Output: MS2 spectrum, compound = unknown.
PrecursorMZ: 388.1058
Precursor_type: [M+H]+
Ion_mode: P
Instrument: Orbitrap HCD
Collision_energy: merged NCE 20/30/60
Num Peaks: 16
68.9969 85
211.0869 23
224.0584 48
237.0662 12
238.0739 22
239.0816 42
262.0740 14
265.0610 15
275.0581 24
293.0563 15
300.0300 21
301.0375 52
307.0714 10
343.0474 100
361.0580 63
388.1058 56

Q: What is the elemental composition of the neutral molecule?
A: C19H18ClN3O4
Q: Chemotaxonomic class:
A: Organoheterocyclic compounds > Azoles > Pyrazoles
Q: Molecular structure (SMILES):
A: CCNC(=O)c1[nH]nc(-c2cc(Cl)c(O)cc2O)c1-c1ccc(OC)cc1
